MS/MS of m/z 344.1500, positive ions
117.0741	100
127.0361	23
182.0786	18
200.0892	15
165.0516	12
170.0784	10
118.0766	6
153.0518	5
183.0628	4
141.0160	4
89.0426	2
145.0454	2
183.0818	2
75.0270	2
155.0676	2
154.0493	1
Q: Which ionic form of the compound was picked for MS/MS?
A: [M+H]+
Q: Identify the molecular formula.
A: C17H23F2NO2S
Q: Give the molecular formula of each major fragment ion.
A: 200.0892 C10H12F2NO+, 182.0786 C10H10F2N+, 170.0784 C9H10F2N+, 165.0516 C10H7F2+, 153.0518 C9H7F2+, 127.0361 C7H5F2+, 117.0741 C6H13S+
Q: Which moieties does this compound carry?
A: amide; thioether; benzene ring; aryl fluoride
Q: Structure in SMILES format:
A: CCSC(C(=O)NC1CCOC1c1ccc(F)c(F)c1)C(C)C
Q: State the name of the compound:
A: rac-N-[(2R,3S)-2-(3,4-difluorophenyl)oxolan-3-yl]-2-(ethylsulfanyl)-3-methylbutanamide
Q: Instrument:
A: Bruker timsTOF Pro 2
Q: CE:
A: 40 eV
Q: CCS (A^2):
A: 177.7
